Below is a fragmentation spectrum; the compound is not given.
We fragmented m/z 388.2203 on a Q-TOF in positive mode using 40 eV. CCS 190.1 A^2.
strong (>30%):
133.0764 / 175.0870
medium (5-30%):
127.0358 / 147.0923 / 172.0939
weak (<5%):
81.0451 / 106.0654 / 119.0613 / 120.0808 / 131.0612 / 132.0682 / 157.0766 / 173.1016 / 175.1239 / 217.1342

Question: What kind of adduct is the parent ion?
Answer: [M+H]+
Question: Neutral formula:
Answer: C22H27F2N3O
Question: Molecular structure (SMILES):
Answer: CCN(Cc1c(F)cccc1F)C(=O)C1C2CCC1(c1ccnn1C(C)C)C2
